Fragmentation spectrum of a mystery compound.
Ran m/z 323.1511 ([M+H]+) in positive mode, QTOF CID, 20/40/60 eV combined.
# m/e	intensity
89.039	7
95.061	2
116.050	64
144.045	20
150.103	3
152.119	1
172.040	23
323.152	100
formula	C18H18N4O2
smiles	O=C(c1cc(O)nc2ccccc12)N1CCC(c2ccn[nH]2)CC1
name	4-[4-(1H-pyrazol-5-yl)piperidine-1-carbonyl]quinolin-2-ol
